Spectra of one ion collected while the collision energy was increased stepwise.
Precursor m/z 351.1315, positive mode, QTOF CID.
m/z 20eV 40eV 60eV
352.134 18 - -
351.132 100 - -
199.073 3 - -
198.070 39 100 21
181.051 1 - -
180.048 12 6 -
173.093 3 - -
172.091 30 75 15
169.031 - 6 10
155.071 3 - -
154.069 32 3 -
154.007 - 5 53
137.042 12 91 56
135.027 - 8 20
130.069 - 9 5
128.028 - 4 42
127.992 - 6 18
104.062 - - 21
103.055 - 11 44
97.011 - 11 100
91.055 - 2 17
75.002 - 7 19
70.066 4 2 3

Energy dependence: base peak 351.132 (C16H23N4OS2+) at low CE -> 97.011 (C5H5S+) at high CE.
The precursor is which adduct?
[M+H]+
Which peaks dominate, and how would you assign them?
198.070 C8H12N3OS+, 180.048 C9H10NOS+, 172.091 C7H14N3S+, 154.069 C8H12NS+, 154.007 C5H4N3OS+, 137.042 C8H9S+, 135.027 C8H7S+, 127.992 C3H2N3OS+
Composition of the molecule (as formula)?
C16H22N4OS2
Report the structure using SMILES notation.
CCC(CC)c1nnc(NC(=O)N2CCCC2c2cccs2)s1
